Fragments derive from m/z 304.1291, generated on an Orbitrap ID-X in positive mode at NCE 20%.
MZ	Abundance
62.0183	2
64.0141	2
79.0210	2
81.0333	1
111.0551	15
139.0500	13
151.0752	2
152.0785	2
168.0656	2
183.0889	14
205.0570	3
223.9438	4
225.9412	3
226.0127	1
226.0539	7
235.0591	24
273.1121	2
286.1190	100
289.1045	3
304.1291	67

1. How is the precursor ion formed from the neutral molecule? [M+H]+
2. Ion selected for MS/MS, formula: C15H18N3O4+
3. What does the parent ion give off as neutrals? CH3 (a methyl radical) to 289.1045, H2O (water) to 286.1190
4. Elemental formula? C15H17N3O4
5. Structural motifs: amide; methoxy; benzene ring
6. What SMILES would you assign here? COc1cc(NC(=O)c2cncc(C)n2)cc(OC)c1OC
